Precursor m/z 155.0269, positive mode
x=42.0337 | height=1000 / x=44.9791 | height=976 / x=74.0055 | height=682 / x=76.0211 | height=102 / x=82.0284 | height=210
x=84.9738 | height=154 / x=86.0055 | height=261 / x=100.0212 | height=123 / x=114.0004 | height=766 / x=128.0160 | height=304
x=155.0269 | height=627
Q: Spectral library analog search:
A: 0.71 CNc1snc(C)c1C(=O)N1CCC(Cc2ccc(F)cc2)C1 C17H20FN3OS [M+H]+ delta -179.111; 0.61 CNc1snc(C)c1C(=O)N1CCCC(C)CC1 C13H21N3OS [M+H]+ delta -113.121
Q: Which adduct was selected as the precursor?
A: [M+H-H2O]+
Q: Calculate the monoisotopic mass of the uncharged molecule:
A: 172.0306
Q: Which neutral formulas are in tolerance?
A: C5H10ClFO3 (-0.4 ppm), C6H8N2O2S (-2.7 ppm), C4H2F2N6 (-4.1 ppm); 4 CHNOPSFCl formulas within 5 ppm
Q: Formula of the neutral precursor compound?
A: C6H8N2O2S
Q: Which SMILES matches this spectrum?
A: CNc1snc(C)c1C(=O)O
Q: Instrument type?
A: Orbitrap ID-X
Q: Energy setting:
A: 30% (normalized)
